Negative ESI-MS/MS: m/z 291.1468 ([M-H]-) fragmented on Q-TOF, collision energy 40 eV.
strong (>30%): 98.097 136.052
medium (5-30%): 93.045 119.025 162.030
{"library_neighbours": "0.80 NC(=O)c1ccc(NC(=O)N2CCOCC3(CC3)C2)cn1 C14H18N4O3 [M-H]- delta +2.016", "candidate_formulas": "C14H20N4O3 (+1.8 ppm), C14H28O2S2 (+3.4 ppm), C12H25N2O4P (-3.8 ppm), C9H20F4N4O2 (+6.3 ppm), C13H24O7 (+6.4 ppm); 14 CHNOPSFCl formulas within 10 ppm", "formula": "C14H20N4O3", "smiles": "CC1CN(C(=O)Nc2ccc(C(N)=O)nc2)C(C)CCO1", "name": "rac-(2R,5R)-N-(6-carbamoylpyridin-3-yl)-2,5-dimethyl-1,4-oxazepane-4-carboxamide"}
